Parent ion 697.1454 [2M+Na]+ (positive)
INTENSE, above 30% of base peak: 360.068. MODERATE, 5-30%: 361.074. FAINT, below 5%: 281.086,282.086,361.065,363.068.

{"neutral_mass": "337.0784", "formula": "C16H16FNO4S", "instrument": "Bruker timsTOF Pro 2", "collision_energy": "40 eV", "ccs": "254.7"}
